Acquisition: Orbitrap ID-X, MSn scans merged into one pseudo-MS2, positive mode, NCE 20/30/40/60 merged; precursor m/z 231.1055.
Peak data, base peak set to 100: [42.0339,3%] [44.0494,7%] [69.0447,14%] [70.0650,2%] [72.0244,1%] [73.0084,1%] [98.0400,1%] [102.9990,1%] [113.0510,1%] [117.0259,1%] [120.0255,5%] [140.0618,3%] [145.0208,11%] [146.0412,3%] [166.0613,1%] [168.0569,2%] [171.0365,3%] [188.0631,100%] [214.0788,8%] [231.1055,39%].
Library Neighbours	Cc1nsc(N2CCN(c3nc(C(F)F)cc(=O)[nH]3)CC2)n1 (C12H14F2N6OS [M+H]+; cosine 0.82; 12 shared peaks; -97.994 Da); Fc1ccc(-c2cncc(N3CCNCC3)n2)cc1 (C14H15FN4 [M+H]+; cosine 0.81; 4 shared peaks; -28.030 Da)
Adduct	[M+H]+
Formula	C9H12F2N4O
Fragments	188.0631 C7H8F2N3O+; 145.0208 C5H3F2N2O+; 69.0447 C3H5N2+
Smiles	N1CCN(c2nc(=O)cc(C(F)F)[nH]2)CC1
